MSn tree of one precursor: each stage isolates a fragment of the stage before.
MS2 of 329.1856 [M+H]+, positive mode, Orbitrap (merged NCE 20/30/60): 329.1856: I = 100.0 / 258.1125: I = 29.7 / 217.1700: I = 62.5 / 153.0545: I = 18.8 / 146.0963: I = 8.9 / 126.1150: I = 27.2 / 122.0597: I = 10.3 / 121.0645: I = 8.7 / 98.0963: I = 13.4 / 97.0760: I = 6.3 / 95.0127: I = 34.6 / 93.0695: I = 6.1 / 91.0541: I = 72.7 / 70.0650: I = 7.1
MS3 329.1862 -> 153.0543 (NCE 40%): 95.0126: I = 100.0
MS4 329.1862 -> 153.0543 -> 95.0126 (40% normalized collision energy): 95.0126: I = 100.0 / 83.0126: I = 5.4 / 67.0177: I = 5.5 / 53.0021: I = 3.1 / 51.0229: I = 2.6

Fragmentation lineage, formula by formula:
C19H25N2O3+ -(C11H16N2)-> C8H9O3+ -(C3H6O)-> C5H3O2+
Formula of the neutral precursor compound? C19H24N2O3. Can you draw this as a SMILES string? CC(CN1CCN(Cc2ccccc2)CC1)OC(=O)c1ccco1.
